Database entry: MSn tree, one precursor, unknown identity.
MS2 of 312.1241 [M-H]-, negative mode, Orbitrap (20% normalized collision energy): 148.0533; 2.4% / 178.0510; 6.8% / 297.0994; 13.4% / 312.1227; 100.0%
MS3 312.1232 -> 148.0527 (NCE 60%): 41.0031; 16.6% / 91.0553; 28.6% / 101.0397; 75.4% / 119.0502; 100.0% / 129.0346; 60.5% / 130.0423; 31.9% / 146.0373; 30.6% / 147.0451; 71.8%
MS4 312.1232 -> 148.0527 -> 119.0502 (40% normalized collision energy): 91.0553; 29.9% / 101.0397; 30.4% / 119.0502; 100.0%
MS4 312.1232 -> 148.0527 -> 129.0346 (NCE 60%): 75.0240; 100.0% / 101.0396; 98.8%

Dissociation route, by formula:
C18H18NO4- -(C9H10NO2)-> C9H8O2- -(CHO)-> C8H7O-
C18H18NO4- -(C9H10NO2)-> C9H8O2- -(H3O)-> C9H5O-
What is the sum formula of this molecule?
C18H19NO4
Give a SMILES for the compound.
COc1cc(C=CC(=O)NCCc2ccc(O)cc2)ccc1O
Which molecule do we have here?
N-trans-Feruloyltyramine
